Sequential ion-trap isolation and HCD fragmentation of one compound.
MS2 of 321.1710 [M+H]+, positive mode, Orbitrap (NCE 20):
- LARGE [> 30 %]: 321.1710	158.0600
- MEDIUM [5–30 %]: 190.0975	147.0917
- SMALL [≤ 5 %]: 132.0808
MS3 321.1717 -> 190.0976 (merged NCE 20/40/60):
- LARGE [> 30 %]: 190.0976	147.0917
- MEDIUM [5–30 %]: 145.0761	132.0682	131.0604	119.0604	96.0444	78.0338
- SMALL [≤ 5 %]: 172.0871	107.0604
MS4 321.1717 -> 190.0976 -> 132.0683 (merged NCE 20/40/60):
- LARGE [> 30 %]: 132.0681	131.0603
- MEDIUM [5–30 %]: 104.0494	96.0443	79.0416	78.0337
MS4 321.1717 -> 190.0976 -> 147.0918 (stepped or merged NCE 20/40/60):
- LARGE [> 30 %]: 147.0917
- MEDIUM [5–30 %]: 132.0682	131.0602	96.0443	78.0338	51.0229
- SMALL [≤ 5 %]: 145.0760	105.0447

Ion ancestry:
C19H21N4O+ -(C9H9N)-> C10H12N3O+ -(C2H4NO)-> C8H8N2+
C19H21N4O+ -(C9H9N)-> C10H12N3O+ -(CHNO)-> C9H11N2+
1. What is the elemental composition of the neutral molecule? C19H20N4O
2. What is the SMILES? Cn1c(C(=O)NC2CCN(c3ccccn3)C2)cc2ccccc21
